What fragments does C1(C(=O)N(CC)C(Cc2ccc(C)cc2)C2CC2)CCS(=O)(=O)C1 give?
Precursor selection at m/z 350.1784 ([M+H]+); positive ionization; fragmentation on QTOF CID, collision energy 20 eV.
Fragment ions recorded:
MAJOR [above 30% of base peak]	105.070,159.117,192.069,350.178
MODERATE [5-30%]	204.175
MINOR [below 5%]	67.054,147.011,174.058
